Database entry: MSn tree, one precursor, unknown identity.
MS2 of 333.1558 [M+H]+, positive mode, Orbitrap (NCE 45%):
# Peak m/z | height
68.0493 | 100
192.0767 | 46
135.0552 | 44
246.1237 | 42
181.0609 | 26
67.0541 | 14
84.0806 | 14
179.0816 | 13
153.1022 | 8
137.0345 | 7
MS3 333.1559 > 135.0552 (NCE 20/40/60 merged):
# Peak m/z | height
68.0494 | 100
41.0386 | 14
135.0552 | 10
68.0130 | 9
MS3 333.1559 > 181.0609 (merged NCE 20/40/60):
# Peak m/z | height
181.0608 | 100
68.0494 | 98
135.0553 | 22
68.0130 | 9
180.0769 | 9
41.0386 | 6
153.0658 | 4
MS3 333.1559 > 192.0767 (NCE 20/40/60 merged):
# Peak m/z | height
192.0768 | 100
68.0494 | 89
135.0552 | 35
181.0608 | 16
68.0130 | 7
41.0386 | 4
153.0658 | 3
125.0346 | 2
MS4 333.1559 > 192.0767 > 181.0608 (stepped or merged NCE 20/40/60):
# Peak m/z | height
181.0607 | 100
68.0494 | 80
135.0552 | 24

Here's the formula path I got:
C16H21N4O4+ -(C9H14N2O3)-> C7H7N2O+
C16H21N4O4+ -(C8H12N2O)-> C8H9N2O3+
C16H21N4O4+ -(C7H11NO2)-> C9H10N3O2+
{"formula": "C16H20N4O4", "smiles": "O=C(c1cc(=O)[nH]c(C2CC2)n1)N1CCC(N2CCOC2=O)CC1"}
